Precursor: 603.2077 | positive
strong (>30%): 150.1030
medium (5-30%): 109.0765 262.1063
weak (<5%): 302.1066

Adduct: [2M+H]+
Neutral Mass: 301.0997
Formula: C14H15N5OS
Fragments: 302.1066 C14H16N5OS+; 150.1030 C8H12N3+; 109.0765 C6H9N2+
Groups: tertiary amine; thiophene; imidazole
Smiles: Cn1cnc2c1CCN(Cc1nc(-c3cccs3)no1)C2
Name: 5-({1-methyl-1H,4H,5H,6H,7H-imidazo[4,5-c]pyridin-5-yl}methyl)-3-(thiophen-2-yl)-1,2,4-oxadiazole
Instrument: Bruker timsTOF Pro 2
Collision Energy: 60 eV
Ccs: 225.6
